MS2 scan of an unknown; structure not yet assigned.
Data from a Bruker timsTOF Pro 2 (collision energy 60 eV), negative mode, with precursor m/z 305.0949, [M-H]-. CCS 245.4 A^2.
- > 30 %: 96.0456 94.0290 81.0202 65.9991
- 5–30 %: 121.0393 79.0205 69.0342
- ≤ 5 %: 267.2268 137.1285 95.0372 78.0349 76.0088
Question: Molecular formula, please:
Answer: C15H15FN2O4
Question: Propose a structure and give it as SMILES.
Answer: Cc1noc(C)c1C(=O)NCC(C(=O)O)c1ccc(F)cc1
Question: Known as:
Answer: 3-[(3,5-dimethyl-1,2-oxazol-4-yl)formamido]-2-(4-fluorophenyl)propanoic acid
